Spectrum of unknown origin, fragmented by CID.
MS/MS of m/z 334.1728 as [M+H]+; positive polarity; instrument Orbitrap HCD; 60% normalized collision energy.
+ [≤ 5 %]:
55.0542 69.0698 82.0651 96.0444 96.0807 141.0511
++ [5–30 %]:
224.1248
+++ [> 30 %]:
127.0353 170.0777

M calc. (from [M+H]+): 334.1728 - 1.0073 = 333.1655 Da
The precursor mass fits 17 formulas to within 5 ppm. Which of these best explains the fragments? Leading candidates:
C13H27N5OS2 -0.5 ppm, 100%
C18H21F2N3O +0.8 ppm, 100%
C12H23N5O6 +2.1 ppm, 100%
C15H22F3N3O2 -2.7 ppm, 100%
C18H21F2N3O and C12H23N5O6 tie on the fragments. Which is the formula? C18H21F2N3O (+0.8 ppm, RDBE 9).
Taking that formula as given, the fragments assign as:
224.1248 C13H16F2N+, loss of C5H6N2O
170.0777 C9H10F2N+, loss of C9H12N2O
127.0353 C7H5F2+, loss of C11H17N3O
55.0542 C4H7+, loss of C14H15F2N3O
This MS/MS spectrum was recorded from Cc1cnc(OCC2CCCN(Cc3cc(F)cc(F)c3)C2)nc1, which has the formula C18H21F2N3O.
